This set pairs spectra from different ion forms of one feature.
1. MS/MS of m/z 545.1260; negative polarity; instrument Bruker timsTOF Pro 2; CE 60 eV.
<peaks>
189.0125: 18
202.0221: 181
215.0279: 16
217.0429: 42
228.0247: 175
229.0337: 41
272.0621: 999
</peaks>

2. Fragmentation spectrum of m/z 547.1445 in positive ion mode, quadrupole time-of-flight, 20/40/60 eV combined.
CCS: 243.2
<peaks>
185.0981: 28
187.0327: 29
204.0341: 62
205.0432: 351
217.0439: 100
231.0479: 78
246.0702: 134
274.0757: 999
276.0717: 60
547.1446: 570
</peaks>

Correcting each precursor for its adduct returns 273.0666 from 545.1260 as [2M-H]-; 273.0686 from 547.1445 as [2M+H]+.
formula	C12H11N5OS
fragments	from the [2M+H]+ precursor, 274.0757 C12H12N5OS+
smiles	Cc1csc2[nH]c(C=Cc3cnnn3C)nc(=O)c12
